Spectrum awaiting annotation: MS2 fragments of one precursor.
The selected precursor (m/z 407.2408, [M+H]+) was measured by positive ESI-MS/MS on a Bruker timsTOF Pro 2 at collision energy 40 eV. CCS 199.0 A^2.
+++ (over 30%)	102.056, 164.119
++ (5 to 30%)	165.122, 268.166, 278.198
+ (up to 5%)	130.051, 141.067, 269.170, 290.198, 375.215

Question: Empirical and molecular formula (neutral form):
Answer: C19H30N6O4
Question: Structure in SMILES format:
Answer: N1(C(=O)CN(C)C(=O)OC)CCN(C2CCCN(c3cc(C)nn3C)C2=O)CC1
